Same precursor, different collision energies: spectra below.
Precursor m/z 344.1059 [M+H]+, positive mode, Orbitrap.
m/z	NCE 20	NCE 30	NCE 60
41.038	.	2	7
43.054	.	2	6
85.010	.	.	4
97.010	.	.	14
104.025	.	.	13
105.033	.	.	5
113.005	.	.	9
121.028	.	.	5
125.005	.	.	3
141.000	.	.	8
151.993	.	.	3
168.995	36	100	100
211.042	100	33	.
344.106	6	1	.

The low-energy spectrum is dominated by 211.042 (C10H11O3S+), the high-energy spectrum by 168.995 (C7H5O3S+).
1. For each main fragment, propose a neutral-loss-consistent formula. 211.042 C10H11O3S+, 168.995 C7H5O3S+, 104.025 C7H4O+, 97.010 C5H5S+
2. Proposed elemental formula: C17H17N3O3S
3. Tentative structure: CCCS(=O)(=O)c1ccccc1C(=O)Nc1nc2ccccc2[nH]1
